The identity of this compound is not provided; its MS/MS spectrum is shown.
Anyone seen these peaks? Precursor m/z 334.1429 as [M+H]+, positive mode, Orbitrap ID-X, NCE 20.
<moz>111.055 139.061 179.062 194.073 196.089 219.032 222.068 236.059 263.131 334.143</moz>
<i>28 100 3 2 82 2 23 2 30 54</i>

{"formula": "C16H20ClN5O", "smiles": "Cc1c(NC(=O)N2CCC(c3ccc(Cl)cc3)CC2)nnn1C", "name": "4-(4-chlorophenyl)-N-(1,5-dimethyl-1H-1,2,3-triazol-4-yl)piperidine-1-carboxamide"}
